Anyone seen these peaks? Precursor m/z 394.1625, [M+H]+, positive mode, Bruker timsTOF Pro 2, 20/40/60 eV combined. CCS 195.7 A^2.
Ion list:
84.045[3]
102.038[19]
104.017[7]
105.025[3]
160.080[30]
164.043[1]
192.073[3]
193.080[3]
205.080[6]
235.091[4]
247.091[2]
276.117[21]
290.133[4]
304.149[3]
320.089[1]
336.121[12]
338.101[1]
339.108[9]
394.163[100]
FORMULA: C19H27N3O2S2
SMILES: CC1(C)CS(=O)CCN1CCC(=O)Nc1sc2c(c1C#N)CCCCC2
